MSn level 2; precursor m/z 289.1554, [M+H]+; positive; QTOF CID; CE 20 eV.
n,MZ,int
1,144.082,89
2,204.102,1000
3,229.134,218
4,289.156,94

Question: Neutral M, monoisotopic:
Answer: 288.1474
Question: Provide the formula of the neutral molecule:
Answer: C16H20N2O3
Question: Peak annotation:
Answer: 229.134 C14H17N2O+; 204.102 C12H14NO2+; 144.082 C10H10N+
Question: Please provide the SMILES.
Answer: COC(=O)C1CCN(CC(=O)NC2CC2)c2ccccc21
Question: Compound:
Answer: methyl 1-[(cyclopropylcarbamoyl)methyl]-1,2,3,4-tetrahydroquinoline-4-carboxylate
